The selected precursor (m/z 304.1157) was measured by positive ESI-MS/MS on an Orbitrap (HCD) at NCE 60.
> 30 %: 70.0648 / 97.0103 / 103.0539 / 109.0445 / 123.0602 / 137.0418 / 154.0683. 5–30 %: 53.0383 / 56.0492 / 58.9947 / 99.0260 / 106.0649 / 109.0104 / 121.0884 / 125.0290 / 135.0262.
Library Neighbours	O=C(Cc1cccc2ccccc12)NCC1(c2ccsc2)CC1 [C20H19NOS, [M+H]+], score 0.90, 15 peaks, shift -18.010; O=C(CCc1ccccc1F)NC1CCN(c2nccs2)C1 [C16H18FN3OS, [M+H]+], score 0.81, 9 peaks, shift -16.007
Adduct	[M+H]+
Candidate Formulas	C10H22ClNO7 (-0.2 ppm), C17H18FNOS (-2.9 ppm), C10H18N5O4P (-4.0 ppm), C17H15F2NO2 (+4.4 ppm), C11H18ClN5O3 (-4.6 ppm); 23 CHNOPSFCl formulas within 5 ppm
Formula	C17H18FNOS
Rdbe	9
Smiles	C(Cc1ccccc1F)C(=O)NCC1(c2ccsc2)CC1
